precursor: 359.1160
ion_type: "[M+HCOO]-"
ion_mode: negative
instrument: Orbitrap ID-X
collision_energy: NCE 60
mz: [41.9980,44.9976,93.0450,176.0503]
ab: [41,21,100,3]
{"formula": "C16H15FN4O2", "fragments": "41.9980 CNO-", "diagnostic_ions": "41.9980 = cyanate", "smiles": "O=C(Nc1ccccn1)NC1CC(=O)N(c2ccc(F)cc2)C1"}
